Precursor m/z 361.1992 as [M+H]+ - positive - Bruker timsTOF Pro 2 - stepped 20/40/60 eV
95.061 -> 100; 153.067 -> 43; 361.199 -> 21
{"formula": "C17H24N6O3", "fragments": "153.067 C7H9N2O2+, 95.061 C5H7N2+", "smiles": "c1(COCC(=O)N2CCC(C3CC3)C2c2n[nH]c(=O)n2C)nccn1C"}
